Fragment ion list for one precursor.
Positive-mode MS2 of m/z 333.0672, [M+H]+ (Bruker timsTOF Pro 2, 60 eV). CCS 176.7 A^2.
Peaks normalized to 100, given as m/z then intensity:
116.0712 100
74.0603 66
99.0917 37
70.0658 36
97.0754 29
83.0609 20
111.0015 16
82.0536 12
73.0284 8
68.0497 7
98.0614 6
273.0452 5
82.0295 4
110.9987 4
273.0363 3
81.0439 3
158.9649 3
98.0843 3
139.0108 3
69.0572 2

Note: [M+H]+ assumed; M = 333.0672 - 1.0073 = 332.0599 Da.
Within 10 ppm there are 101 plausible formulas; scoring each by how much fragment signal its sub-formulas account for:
C11H11ClF2N6O2 -0.3 ppm, 100%
C10H11F2N6O3P +0.3 ppm, 100%
C13H17ClN2O4S +0.5 ppm, 100%
C12H17N2O5PS +1.0 ppm, 100%
The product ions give C13H17ClN2O4S and C11H11ClF2N6O2 the same support; formula: C13H17ClN2O4S (+0.5 ppm, RDBE 6).
Here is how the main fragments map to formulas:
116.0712 C5H10NO2+, loss of C8H8ClNO2S
99.0917 C5H11N2+, loss of C8H7ClO4S
97.0754 C5H9N2+, loss of C8H9ClO4S
83.0609 C4H7N2+, loss of C9H11ClO4S
82.0536 C4H6N2+, loss of C9H12ClO4S
74.0603 C3H8NO+, loss of C10H10ClNO3S
73.0284 C3H5O2+, loss of C10H13ClN2O2S
70.0658 C4H8N+, loss of C9H10ClNO4S
68.0497 C4H6N+, loss of C9H12ClNO4S
Candidate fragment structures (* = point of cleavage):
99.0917 *CN1CCN(*)CC1
97.0754 *CN1CCN(*)CC1
83.0609 *N1CCN(*)CC1
82.0536 *N1CCN(*)CC1
Candidate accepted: O=C(O)CCN1CCN(S(=O)(=O)c2ccc(Cl)cc2)CC1, C13H17ClN2O4S.
